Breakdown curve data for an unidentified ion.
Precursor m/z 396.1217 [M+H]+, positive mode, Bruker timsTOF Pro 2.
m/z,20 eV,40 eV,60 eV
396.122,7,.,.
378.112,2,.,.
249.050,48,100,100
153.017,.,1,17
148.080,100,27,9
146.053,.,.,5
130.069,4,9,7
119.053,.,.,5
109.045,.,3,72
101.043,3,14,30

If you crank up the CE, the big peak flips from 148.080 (C6H14NOS+) to 249.050 (C12H10FN2OS+).
Fragments: 249.050 C12H10FN2OS+, 148.080 C6H14NOS+, 109.045 C7H6F+, 101.043 C5H9S+
Formula: C18H22FN3O2S2
Smiles: Cc1nc(NC(=O)N2CCS(=O)CC(C)C2)sc1Cc1ccccc1F
Name: N-{5-[(2-fluorophenyl)methyl]-4-methyl-1,3-thiazol-2-yl}-6-methyl-1-oxo-1lambda4,4-thiazepane-4-carboxamide
